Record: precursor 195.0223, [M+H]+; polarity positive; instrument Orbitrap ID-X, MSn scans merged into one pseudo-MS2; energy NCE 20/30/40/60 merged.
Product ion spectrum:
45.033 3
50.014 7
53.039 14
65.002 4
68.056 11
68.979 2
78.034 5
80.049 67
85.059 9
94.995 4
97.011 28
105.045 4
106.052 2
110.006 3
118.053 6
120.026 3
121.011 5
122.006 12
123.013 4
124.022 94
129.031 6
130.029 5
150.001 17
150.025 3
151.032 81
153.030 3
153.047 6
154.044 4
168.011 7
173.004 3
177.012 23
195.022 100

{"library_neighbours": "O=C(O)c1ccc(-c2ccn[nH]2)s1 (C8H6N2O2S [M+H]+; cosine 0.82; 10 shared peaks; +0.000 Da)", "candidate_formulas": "C8H6N2O2S (+0.1 ppm), C7H8ClFO3 (+2.2 ppm), C8H3F5 (-2.4 ppm), C6H8FO4P (+3.1 ppm)", "formula": "C8H6N2O2S", "fragments": "177.012 C8H5N2OS+, 151.032 C7H7N2S+, 94.995 C5H3S+", "groups": "carboxylic acid, thiophene, pyrazole", "smiles": "O=C(O)c1ccc(-c2cn[nH]c2)s1"}
